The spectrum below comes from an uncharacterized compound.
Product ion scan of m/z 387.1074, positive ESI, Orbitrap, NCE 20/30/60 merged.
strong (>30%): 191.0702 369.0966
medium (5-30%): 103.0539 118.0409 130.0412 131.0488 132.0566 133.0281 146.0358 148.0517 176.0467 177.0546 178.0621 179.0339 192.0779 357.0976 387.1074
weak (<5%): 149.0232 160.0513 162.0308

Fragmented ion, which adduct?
[M+H]+
How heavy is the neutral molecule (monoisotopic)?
386.1002
Which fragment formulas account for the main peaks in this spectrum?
369.0966 C20H17O7+; 192.0779 C11H12O3+; 191.0702 C11H11O3+; 179.0339 C9H7O4+; 176.0467 C10H8O3+; 132.0566 C9H8O+; 131.0488 C9H7O+; 103.0539 C8H7+
Characteristic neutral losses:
H2O (water) to 369.0966
What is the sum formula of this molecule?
C20H18O8
Compound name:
Moluccanin
Annotated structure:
COc1cc(C2Oc3cc4oc(=O)ccc4cc3OC2CO)cc(OC)c1O
